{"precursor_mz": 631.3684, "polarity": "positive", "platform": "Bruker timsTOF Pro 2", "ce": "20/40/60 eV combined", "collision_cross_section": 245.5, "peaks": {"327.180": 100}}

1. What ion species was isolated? [2M+Na]+
2. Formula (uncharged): C16H24N4O2
